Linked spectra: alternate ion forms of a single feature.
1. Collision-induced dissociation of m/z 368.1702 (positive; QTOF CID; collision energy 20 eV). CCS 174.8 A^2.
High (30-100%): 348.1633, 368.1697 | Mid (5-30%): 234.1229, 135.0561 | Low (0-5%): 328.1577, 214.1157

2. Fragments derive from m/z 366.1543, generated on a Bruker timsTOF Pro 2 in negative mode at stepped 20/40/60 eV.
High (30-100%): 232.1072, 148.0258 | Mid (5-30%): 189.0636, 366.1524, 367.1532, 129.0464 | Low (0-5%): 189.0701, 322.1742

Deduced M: 367.1629 from 368.1702 as [M+H]+, 367.1616 from 366.1543 as [M-H]-.
Which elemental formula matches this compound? C17H20F3N5O
MS2 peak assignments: from the [M-H]- precursor, 232.1072 C10H13F3N3-; 189.0636 C8H8F3N2-
So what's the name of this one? 3-methyl-1-(4-methylpyridin-3-yl)-3-{[2-(trifluoromethyl)-5H,6H,7H,8H-imidazo[1,2-a]pyridin-6-yl]methyl}urea
Structure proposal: Cc1ccncc1NC(=O)N(C)CC1CCc2nc(C(F)(F)F)cn2C1
